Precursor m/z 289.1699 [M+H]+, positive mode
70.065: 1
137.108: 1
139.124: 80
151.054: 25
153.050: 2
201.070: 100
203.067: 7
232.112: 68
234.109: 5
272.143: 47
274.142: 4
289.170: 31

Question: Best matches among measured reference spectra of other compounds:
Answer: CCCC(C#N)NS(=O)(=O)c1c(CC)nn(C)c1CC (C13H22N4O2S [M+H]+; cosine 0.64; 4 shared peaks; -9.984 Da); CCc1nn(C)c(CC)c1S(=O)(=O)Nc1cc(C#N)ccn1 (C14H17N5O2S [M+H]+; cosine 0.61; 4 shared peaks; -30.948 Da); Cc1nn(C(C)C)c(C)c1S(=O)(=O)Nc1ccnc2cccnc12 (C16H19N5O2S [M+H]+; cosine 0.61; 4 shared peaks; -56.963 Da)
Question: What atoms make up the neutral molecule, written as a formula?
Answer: C12H24N4O2S
Question: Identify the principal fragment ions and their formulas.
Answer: 232.112 C9H18N3O2S+; 201.070 C8H13N2O2S+; 139.124 C8H15N2+
Question: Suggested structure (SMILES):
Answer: CCc1nn(C)c(CC)c1S(=O)(=O)N(C)C(C)CN
Question: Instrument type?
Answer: Bruker timsTOF Pro 2
Question: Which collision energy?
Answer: 20 eV
Question: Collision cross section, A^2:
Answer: 169.7
